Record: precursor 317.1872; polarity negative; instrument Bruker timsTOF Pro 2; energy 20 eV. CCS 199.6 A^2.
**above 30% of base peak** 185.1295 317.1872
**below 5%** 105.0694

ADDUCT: [M-H]-
NEUTRAL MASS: 318.1943
FORMULA: C18H26N2O3
FRAGMENTS: 185.1295 C9H17N2O2-, 105.0694 C8H9-
SMILES: Cc1ccc(CC(=O)N2CCCC(N(C)CC(=O)O)CC2)cc1
